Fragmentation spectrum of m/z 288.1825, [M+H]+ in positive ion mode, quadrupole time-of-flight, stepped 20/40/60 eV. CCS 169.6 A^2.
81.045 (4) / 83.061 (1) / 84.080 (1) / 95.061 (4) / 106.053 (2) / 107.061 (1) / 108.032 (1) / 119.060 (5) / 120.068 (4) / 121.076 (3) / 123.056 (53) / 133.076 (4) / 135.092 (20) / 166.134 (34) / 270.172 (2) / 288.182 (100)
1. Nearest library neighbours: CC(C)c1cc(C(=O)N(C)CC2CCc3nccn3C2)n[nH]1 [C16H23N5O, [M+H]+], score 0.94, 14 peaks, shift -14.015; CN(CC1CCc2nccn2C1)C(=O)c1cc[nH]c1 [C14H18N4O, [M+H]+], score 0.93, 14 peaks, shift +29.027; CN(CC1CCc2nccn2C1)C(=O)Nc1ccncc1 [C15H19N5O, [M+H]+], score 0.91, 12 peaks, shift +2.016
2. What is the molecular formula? C15H21N5O
3. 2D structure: CCc1cc(C(=O)N(C)CC2CCc3nccn3C2)[nH]n1
